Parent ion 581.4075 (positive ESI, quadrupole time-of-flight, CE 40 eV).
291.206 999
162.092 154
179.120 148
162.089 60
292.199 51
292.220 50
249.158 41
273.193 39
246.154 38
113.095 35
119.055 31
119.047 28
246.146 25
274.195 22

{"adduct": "[2M+H]+", "neutral_mass": "290.1994", "formula": "C17H26N2O2", "fragments": "291.206 C17H27N2O2+; 162.092 C10H12NO+; 113.095 C7H13O+", "smiles": "c1c(CNC(CC)C2CCCO2)cccc1C(=O)N(C)C"}
